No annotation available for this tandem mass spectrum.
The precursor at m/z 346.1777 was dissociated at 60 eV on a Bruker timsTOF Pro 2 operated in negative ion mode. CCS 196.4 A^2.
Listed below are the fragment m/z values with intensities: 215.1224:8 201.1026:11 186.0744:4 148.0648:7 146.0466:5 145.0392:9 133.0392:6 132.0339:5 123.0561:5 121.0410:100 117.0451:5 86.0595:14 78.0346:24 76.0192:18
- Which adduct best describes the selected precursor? [M-H]-
- Which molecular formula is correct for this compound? C18H25N3O4
- Connectivity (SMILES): CC(NC(=O)c1ccc(C(=O)O)cn1)C1(N2CCOCC2)CCCC1
